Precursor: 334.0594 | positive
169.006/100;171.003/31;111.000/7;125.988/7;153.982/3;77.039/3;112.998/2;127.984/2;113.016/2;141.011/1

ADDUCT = [M+H]+
FORMULA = C15H12ClN3O4
FRAGMENTS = 169.006 C8H6ClO2+; 111.000 C6H4Cl+
GROUPS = amide, methoxy, benzene ring, furan, aryl chloride
SMILES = COc1cc(Cl)ccc1C(=O)NCc1noc(-c2ccco2)n1
INSTRUMENT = Bruker timsTOF Pro 2
COLLISION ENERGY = 40 eV
CCS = 175.3
